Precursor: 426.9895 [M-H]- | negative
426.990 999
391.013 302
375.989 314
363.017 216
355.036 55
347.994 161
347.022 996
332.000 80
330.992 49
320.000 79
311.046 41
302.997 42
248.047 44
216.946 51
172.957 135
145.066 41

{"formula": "C19H15Cl3O5", "class": "Phenylpropanoids and polyketides / Depsides and depsidones", "np_class": "Polyketides / Aromatic polyketides", "name": "Ustin", "smiles": "CC=C(C)c1c(Cl)c(O)c(C)c2c1Oc1c(Cl)c(O)c(Cl)c(C)c1C(=O)O2", "instrument": "Orbitrap ID-X", "collision_energy": "stepped or merged NCE 20/30/60"}
